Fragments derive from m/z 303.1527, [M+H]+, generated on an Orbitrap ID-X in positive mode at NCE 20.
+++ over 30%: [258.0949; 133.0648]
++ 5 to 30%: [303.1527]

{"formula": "C17H22N2OS", "fragments": "258.0949 C15H16NOS+, 133.0648 C9H9O+", "rdbe": "8", "smiles": "Cc1ccc(C(=O)NCC(c2ccsc2)N(C)C)cc1C"}
